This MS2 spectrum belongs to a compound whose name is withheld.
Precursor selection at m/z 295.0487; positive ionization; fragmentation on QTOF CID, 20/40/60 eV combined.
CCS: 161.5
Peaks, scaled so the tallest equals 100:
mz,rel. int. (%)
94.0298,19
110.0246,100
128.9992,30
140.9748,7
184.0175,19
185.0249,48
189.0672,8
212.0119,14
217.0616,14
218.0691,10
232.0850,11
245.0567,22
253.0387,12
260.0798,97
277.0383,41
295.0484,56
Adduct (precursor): [M+H]+. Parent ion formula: C13H12ClN2O4+. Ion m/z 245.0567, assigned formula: C12H9N2O4+. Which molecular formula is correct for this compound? C13H11ClN2O4. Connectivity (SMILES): Cc1cc(C(=O)Nc2cc3c(cc2Cl)OCCO3)no1.
